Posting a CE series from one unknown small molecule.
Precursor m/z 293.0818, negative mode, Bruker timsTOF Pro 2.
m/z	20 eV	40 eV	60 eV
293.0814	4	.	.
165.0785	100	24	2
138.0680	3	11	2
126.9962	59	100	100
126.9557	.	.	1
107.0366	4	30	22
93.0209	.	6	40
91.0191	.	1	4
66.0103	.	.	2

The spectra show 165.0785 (C7H9N4O-) as the strongest signal at low energy, with 126.9962 (C6H4ClO-) taking its place at high energy.
Q: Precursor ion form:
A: [M-H]-
Q: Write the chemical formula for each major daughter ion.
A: 165.0785 C7H9N4O-; 138.0680 C6H8N3O-; 126.9962 C6H4ClO-; 107.0366 C4H3N4-; 93.0209 C3HN4-
Q: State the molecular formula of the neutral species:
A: C13H15ClN4O2
Q: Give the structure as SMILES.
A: CCC(CNC(=O)c1c[nH]nn1)Oc1ccccc1Cl
